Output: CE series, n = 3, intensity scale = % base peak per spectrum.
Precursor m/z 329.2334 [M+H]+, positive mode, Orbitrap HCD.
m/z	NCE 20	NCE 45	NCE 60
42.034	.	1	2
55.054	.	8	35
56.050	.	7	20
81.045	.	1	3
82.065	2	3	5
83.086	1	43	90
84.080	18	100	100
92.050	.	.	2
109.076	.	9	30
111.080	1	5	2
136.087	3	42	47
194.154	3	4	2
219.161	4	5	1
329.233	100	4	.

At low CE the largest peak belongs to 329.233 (C19H29N4O+); by high CE, 84.080 (C5H10N+) is largest.
Which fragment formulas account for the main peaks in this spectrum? 136.087 C7H10N3+, 84.080 C5H10N+, 83.086 C6H11+, 56.050 C3H6N+, 55.054 C4H7+. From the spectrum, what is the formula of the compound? C19H28N4O. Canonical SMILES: C(=O)(C1CCCCC1)N1CCC(N(c2ccncn2)C2CC2)CC1.
